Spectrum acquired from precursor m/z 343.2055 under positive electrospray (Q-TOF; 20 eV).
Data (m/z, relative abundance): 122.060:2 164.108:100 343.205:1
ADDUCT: [M+H]+
CANDIDATE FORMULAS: C17H30N2O3S (+1.5 ppm), C15H32F2N2S2 (+2.1 ppm), C15H32FO5P (+3.2 ppm), C16H33Cl2FN2 (-6.6 ppm), C19H28F2O3 (-7.1 ppm); 36 CHNOPSFCl formulas within 10 ppm
FORMULA: C17H30N2O3S
FRAGMENTS: 164.108 C10H14NO+
RDBE: 4
NAME: N-(2-ethyl-2-methanesulfonylbutyl)-2,5-dimethyl-1-(propan-2-yl)-1H-pyrrole-3-carboxamide
SMILES: CCC(CC)(CNC(=O)c1cc(C)n(C(C)C)c1C)S(C)(=O)=O
